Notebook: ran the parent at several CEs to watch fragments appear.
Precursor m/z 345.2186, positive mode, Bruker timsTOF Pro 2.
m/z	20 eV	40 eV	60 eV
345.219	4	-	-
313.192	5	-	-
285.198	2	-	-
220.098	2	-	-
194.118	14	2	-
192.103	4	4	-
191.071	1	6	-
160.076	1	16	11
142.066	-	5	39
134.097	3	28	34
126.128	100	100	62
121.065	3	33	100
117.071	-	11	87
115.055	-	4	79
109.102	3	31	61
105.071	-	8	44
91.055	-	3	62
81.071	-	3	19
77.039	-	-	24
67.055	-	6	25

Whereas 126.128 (C8H16N+) is the most intense fragment under gentle conditions, 121.065 (C8H9O+) prevails under harsh ones.
1. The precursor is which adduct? [M+H]+
2. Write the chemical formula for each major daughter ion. 194.118 C11H16NO2+, 160.076 C10H10NO+, 142.066 C10H8N+, 134.097 C9H12N+, 126.128 C8H16N+, 121.065 C8H9O+, 117.071 C9H9+, 115.055 C9H7+
3. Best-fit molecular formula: C20H28N2O3
4. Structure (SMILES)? COC(=O)C(C)(CNC(=O)NC1CC12CCCCC2)c1ccccc1
